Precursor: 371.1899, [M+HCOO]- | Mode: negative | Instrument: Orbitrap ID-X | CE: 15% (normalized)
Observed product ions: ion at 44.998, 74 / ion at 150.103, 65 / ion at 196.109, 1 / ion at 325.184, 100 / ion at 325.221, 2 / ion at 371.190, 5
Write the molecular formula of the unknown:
C16H24F2N4O
Annotate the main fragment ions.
325.184 C16H23F2N4O-; 150.103 C8H12N3-
Deduced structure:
O=C(NCC1CCCCC1(F)F)N1CCC(c2cnc[nH]2)CC1
